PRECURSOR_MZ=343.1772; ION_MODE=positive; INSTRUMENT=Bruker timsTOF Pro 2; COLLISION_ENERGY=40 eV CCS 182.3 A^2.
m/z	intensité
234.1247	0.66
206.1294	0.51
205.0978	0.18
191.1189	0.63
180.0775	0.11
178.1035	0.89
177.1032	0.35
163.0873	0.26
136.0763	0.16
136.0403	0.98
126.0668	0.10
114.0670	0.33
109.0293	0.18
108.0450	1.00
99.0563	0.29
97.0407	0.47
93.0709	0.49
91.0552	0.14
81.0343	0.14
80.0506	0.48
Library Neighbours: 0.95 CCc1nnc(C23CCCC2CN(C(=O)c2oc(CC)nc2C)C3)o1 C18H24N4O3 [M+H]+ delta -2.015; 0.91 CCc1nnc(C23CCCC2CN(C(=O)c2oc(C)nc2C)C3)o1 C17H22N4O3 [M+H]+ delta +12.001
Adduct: [M+H]+
Neutral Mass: 342.1692
Candidate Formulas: C18H22N4O3 (+2.1 ppm), C10H26N6O5S (+4.0 ppm), C14H26F3N2O2P (+4.5 ppm); 47 CHNOPSFCl formulas within 10 ppm
Formula: C18H22N4O3
Fragments: 234.1247 C12H16N3O2+; 206.1294 C11H16N3O+; 191.1189 C11H15N2O+; 136.0403 C7H6NO2+; 108.0450 C6H6NO+; 97.0407 C4H5N2O+; 93.0709 C7H9+; 80.0506 C5H6N+
Smiles: CCc1nnc(C23CCCC2CN(C(=O)c2ocnc2C2CC2)C3)o1
